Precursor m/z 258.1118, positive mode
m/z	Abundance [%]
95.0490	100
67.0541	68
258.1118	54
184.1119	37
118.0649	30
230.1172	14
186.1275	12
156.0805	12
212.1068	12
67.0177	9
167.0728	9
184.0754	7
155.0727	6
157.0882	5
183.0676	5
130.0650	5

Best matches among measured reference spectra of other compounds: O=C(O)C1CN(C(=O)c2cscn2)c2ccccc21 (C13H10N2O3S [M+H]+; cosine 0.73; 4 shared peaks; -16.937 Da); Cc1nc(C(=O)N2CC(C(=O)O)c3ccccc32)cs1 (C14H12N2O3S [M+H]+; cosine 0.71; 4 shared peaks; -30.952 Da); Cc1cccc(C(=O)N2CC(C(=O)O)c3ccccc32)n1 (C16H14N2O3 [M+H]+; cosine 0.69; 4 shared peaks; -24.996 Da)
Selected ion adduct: [M+H]+
Deduce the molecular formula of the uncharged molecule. C15H15NO3
Product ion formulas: 184.1119 C13H14N+, 95.0490 C6H7O+, 67.0541 C5H7+
Structural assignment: O=C(O)C1CN(C(=O)C2CC23CC3)c2ccccc21
Which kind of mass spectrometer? Orbitrap ID-X
CE: NCE 30
